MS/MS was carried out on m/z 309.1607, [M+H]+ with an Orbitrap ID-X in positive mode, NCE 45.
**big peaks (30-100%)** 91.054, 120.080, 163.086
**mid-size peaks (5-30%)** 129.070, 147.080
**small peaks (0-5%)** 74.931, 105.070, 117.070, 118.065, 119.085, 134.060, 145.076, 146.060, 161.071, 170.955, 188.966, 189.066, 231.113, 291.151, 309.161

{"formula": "C19H20N2O2", "smiles": "O=C(CCCc1ccccc1)Nc1ccc2c(c1)C(=O)NCC2"}
